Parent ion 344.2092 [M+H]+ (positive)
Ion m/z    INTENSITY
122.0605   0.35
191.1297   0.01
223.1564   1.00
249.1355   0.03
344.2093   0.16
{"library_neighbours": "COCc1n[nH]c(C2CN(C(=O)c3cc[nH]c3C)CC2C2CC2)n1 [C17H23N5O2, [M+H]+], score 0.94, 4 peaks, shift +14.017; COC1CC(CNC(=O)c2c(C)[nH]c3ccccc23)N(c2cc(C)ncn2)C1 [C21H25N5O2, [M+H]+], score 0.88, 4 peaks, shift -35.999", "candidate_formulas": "C10H27ClFN9O (+2.4 ppm), C9H27FN9O2P (+2.9 ppm), C18H25N5O2 (+3.2 ppm), C12H30ClN5O4 (+9.6 ppm); 27 CHNOPSFCl formulas within 10 ppm", "formula": "C18H25N5O2", "precursor_ion": "C18H26N5O2+", "smiles": "CCc1[nH]ccc1C(=O)N1CC(c2nc(COC)n[nH]2)C(C2CC2)C1", "instrument": "Bruker timsTOF Pro 2", "collision_energy": "20 eV", "ccs": "183.6"}
